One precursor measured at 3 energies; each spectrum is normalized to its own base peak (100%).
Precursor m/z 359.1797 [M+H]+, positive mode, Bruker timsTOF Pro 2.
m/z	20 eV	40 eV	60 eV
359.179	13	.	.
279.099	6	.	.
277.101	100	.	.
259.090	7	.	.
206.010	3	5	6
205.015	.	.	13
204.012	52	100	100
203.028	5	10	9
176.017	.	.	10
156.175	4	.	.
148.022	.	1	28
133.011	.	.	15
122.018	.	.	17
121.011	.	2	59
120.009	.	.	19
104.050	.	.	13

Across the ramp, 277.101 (C14H17N2O2S+) is the base peak at the low end and 204.012 (C10H6NO2S+) at the high end.
Exercise: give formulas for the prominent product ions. 277.101 C14H17N2O2S+, 204.012 C10H6NO2S+, 203.028 C10H7N2OS+, 148.022 C8H6NS+, 120.009 C6H2NO2+, 104.050 C7H6N+. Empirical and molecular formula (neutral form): C20H26N2O2S. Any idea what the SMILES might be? CC(C)CN(C(=O)c1ccc(-c2cccs2)[nH]c1=O)C1CCCCC1.
